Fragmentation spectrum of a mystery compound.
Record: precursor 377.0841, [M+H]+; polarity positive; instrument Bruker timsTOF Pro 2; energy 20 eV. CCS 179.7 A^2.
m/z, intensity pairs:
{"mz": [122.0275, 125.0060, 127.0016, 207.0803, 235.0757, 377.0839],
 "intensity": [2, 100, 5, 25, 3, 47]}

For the [M+H]+ case the neutral comes to 377.0841 - 1.0073 = 376.0768 Da.
Mass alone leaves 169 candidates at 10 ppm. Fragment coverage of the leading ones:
C10H8F4N10O2 +0.1 ppm, 100%
C12H14F2N6O4S +0.8 ppm, 100%
C14H20N2O6S2 +1.4 ppm, 100%
Coverage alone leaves C14H20N2O6S2 and C10H8F4N10O2 tied. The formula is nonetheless C14H20N2O6S2 (+1.4 ppm, RDBE 6).
Going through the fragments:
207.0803 C7H15N2O3S+, loss of C7H6O3S
125.0060 C6H5OS+, loss of C8H16N2O5S
For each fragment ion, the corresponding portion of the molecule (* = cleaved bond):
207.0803 *CN(CC1CN(*)CCO1)S(C)(=O)=O
125.0060 *C(=O)c1ccc(C)s1
Answer: C14H20N2O6S2, c1cc(C)sc1C(=O)N1CCOC(CN(CC(=O)O)S(C)(=O)=O)C1
Remember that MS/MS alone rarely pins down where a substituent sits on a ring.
